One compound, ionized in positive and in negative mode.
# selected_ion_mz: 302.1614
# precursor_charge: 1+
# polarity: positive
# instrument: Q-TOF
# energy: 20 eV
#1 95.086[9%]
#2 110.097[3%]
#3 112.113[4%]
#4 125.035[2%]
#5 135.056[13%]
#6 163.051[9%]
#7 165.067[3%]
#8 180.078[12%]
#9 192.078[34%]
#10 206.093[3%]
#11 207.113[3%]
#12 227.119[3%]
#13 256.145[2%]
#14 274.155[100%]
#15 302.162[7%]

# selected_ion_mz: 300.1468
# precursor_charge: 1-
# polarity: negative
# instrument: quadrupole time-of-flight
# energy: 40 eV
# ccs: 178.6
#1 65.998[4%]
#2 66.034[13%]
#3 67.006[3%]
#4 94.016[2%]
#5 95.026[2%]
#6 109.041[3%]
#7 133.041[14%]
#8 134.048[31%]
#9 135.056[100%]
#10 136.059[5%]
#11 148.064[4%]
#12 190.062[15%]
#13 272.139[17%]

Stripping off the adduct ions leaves 301.1541 from 302.1614 as [M+H]+; 301.1541 from 300.1468 as [M-H]-.
Elemental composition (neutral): C15H19N5O2. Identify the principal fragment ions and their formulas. from the [M+H]+ precursor, 274.155 C15H20N3O2+; 192.078 C9H10N3O2+; 180.078 C8H10N3O2+; 163.051 C8H7N2O2+; 135.056 C7H7N2O+. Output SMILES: CC1(C2CCN(C(=O)c3cc(=O)[nH]c(C4CC4)n3)CC2)N=N1.
